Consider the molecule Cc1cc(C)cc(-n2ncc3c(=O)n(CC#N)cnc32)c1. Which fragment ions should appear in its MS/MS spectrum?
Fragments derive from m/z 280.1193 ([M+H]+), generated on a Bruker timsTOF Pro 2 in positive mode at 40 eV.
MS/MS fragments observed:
mz_array = [214.098, 199.074, 197.071, 186.102, 169.076, 159.092, 105.070]
intensity_array = [1.00, 0.21, 0.23, 0.42, 0.29, 0.25, 0.24]
ion = ["", "", "", "", "", "", "C8H9+"]
Collision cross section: 171.7
